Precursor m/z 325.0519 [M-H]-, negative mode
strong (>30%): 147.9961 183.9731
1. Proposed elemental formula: C15H16Cl2N2O2
2. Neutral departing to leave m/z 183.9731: C7H11NO2
3. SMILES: CC1(C)OCCC1NC(=O)c1[nH]c2ccc(Cl)cc2c1Cl
4. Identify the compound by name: 3,5-dichloro-N-(2,2-dimethyloxolan-3-yl)-1H-indole-2-carboxamide
5. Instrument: Bruker timsTOF Pro 2
6. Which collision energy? 60 eV
7. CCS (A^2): 177.4
